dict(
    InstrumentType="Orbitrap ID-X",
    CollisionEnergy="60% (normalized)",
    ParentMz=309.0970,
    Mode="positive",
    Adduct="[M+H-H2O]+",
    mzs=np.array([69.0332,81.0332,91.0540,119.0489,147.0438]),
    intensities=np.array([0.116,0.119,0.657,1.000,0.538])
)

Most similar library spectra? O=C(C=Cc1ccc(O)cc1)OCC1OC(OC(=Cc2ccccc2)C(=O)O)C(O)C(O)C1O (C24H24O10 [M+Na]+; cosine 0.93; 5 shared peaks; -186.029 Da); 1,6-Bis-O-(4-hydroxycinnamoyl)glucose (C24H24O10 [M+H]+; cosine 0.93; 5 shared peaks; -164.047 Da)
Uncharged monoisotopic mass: 326.1002
Neutral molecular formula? C15H18O8
Is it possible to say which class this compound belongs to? Hydroxycinnamic acids and derivatives
functional_groups: ester, phenol, alcohol, glycoside, benzene ring
Deduced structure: O=C(C=Cc1ccccc1O)OC1OC(CO)C(O)C(O)C1O
